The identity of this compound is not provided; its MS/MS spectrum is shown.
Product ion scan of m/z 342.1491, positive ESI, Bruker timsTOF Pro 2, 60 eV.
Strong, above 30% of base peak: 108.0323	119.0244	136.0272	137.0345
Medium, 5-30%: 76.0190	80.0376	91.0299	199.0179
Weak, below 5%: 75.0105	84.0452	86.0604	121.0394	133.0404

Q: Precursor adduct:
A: [M+H]+
Q: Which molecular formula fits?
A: C15H23N3O4S
Q: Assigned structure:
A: CC(C)C1CN(C(=O)Nc2ccc(S(C)(=O)=O)nc2)CCCO1
